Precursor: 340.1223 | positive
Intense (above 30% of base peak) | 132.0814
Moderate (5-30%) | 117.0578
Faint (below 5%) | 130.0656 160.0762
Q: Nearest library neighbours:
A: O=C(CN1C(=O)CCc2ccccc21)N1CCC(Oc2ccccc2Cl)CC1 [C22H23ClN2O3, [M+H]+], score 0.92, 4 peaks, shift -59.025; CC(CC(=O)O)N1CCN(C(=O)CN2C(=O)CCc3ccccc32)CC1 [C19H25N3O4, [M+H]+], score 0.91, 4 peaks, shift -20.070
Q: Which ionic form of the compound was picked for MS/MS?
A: [M+H]+
Q: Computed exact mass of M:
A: 339.1138
Q: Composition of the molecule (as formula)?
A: C19H18ClN3O
Q: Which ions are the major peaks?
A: 132.0814 C9H10N+, 130.0656 C9H8N+, 117.0578 C8H7N+
Q: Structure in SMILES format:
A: c12cccnc1C(C(=O)N(CC)c1ccc(C#N)c(Cl)c1)CCC2
Q: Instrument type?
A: Bruker timsTOF Pro 2
Q: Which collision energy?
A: 40 eV
Q: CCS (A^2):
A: 183.0
